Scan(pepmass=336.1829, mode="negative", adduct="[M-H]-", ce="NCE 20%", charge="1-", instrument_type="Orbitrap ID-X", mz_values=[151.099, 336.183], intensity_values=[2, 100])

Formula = C19H23N5O
Smiles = CCn1cnnc1C1CCCCN1C(=O)Cc1c[nH]c2ccccc12
Name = 1-[2-(4-ETHYL-4H-1,2,4-TRIAZOL-3-YL)PIPERIDIN-1-YL]-2-(1H-INDOL-3-YL)ETHAN-1-ONE
